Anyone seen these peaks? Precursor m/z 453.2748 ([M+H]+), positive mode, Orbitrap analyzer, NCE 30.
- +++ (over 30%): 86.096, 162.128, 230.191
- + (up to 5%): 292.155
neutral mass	452.2675
candidate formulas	C27H36N2O4 (0.0 ppm), C17H34F2N8O4 (+0.9 ppm), C20H42ClN4O3P (-1.7 ppm); 41 CHNOPSFCl formulas within 5 ppm
formula	C27H36N2O4
class	Organoheterocyclic compounds > Piperidines > Phenylpiperidines
np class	Terpenoids / Diterpenoids / Abietane diterpenoids
groups	carboxylic acid, amide, aniline nitrogen, benzene ring, piperidine
smiles	CCOc1cc(CC(=O)NC(CC(C)C)c2ccccc2N2CCCCC2)ccc1C(=O)O
name	Repaglinide
reported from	Salvia regla
